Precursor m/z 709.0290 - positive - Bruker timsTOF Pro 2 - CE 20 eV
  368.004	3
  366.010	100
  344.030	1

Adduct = [2M+Na]+
Formula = C14H9N5O2S2
